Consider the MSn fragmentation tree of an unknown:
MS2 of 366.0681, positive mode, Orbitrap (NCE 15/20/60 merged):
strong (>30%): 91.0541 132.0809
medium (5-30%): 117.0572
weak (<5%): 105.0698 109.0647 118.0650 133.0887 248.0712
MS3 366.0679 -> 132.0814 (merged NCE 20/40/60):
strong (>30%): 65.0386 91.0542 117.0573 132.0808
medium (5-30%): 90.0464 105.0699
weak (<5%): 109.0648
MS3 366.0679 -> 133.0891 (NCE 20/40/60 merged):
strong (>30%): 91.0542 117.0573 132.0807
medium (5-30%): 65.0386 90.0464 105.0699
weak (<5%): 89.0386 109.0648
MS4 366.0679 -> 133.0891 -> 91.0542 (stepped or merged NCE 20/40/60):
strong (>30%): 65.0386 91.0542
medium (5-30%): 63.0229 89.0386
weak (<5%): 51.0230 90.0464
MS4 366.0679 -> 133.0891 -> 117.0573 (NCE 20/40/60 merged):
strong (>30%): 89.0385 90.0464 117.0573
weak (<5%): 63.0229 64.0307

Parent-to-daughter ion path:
C16H17ClN3O3S+ -(C7H7ClN2O3S)-> C9H10N+
C16H17ClN3O3S+ -(C7H6ClN2O3S)-> C9H11N+ -(C2H4N)-> C7H7+
C16H17ClN3O3S+ -(C7H6ClN2O3S)-> C9H11N+ -(CH4)-> C8H7N+
{"adduct": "[M+H]+", "formula": "C16H16ClN3O3S", "class": "Benzenoids > Benzene and substituted derivatives > Benzenesulfonamides", "smiles": "c1(S(N)(=O)=O)cc(C(=O)NN2c3ccccc3CC2C)ccc1Cl", "name": "Indapamide"}
